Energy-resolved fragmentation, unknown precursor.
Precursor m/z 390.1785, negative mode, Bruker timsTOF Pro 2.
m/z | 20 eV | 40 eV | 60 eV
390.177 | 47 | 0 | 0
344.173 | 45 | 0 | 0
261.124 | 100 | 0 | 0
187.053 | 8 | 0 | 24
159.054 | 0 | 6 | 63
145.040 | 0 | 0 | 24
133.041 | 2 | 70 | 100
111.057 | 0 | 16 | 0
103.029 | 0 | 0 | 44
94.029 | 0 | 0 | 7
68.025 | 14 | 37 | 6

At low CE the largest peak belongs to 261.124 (C14H17N2O3-); by high CE, 133.041 (C7H5N2O-) is largest.
Adduct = [M+HCOO]-
Fragments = 344.173 C17H22N5O3-, 261.124 C14H17N2O3-, 187.053 C10H7N2O2-, 145.040 C8H5N2O-, 133.041 C7H5N2O-, 111.057 C5H7N2O-, 103.029 C6H3N2-, 68.025 C2H2N3-
Formula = C17H23N5O3
Smiles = CC(C)COc1ncccc1C(=O)N1CCC(O)(Cn2ccnn2)C1
